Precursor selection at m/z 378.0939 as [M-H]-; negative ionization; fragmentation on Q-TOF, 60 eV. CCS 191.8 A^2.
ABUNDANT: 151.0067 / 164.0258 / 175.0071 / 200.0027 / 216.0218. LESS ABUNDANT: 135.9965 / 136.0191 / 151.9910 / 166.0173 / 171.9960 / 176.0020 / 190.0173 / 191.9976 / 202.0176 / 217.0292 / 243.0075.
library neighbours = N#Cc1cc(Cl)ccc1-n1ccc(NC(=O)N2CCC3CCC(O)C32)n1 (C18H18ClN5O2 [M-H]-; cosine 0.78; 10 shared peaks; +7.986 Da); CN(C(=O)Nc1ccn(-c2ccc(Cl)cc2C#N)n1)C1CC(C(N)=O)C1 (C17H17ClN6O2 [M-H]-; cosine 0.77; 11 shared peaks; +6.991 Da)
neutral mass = 379.1011
formula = C17H16ClF2N5O
groups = nitrile; urea; benzene ring; pyrazole; aryl chloride
smiles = n1(-c2ccc(Cl)cc2C#N)ccc(NC(=O)N2CCCC(F)(F)CC2)n1
